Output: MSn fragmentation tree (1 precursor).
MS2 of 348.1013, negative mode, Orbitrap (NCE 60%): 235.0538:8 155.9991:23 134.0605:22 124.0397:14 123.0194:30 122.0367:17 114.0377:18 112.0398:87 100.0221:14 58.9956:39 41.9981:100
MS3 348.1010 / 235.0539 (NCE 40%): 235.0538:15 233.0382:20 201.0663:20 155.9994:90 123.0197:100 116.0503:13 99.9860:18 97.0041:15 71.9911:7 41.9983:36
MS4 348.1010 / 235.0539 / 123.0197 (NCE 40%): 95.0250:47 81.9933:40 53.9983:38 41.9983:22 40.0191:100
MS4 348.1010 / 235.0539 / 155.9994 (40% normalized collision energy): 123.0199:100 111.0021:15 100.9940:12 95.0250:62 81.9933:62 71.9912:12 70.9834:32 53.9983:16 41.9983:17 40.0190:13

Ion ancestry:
C16H18N3O4S-, minus C5H7NO2 gives C11H11N2O2S-, minus C6H8S gives C5H3N2O2-
C16H18N3O4S-, minus C5H7NO2 gives C11H11N2O2S-, minus C6H7 gives C5H4N2O2S-
- How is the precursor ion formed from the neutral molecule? [M-H]-
- Write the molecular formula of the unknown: C16H19N3O4S
- Structure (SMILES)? CC1=C(C(=O)O)N2C(=O)C(NC(=O)C(N)C3=CCC=CC3)C2SC1
- Identify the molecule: cephradine
